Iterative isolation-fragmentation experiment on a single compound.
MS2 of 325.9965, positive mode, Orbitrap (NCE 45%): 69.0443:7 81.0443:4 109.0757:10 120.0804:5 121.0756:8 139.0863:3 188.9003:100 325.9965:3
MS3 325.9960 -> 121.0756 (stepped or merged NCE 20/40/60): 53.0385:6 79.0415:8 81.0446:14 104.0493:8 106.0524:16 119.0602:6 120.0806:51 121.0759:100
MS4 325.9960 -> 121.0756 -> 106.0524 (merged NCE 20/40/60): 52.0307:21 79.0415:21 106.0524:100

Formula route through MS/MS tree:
C12H13BrN3OS+ -(C5H4BrNOS)-> C7H9N2+ -(CH3)-> C6H6N2+
1. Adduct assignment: [M+H]+
2. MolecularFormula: C12H12BrN3OS
3. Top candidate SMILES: O=C(c1cc(Br)cs1)N1CC(Cn2ccnc2)C1
